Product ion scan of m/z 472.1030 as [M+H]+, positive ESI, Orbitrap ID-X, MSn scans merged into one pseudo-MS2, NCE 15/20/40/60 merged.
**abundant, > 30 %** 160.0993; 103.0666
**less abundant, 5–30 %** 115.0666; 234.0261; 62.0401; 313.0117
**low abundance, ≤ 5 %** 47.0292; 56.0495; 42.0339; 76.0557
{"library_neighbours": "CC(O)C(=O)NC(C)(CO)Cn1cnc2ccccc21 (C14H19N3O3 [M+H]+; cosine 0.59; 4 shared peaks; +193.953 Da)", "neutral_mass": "471.0959", "formula": "C17H19F2N7O3S2", "groups": "sulfone, urea, benzene ring, thiazole, aryl fluoride", "name": "NVP-QAV-572", "smiles": "Cc1nc(NC(=O)NCCc2nnn(CCF)n2)sc1-c1ccc(S(C)(=O)=O)c(F)c1"}
